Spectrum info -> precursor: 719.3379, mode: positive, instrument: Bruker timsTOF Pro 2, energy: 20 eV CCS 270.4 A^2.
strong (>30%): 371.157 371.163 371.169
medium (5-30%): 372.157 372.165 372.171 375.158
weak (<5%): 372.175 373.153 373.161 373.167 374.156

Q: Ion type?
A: [2M+Na]+
Q: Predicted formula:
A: C16H24N6OS
Q: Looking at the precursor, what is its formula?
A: C32H48N12NaO2S2+
Q: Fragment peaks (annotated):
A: 371.163 C16H24N6NaOS+
